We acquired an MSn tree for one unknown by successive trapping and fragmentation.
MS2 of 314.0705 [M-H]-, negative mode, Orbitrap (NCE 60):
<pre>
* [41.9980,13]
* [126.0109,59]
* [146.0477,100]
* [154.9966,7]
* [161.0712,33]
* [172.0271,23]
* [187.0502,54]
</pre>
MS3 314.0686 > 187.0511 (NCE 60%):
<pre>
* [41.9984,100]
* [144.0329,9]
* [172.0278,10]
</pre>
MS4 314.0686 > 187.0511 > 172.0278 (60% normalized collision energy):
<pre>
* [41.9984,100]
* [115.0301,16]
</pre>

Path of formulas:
C16H13ClN3O2- -(C6H6ClN)-> C10H7N2O2- -(CH3)-> C9H4N2O2-
1. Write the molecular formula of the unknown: C16H14ClN3O2
2. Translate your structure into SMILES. CN1C(=O)Cc2cc(NC(=O)Nc3cccc(Cl)c3)ccc21
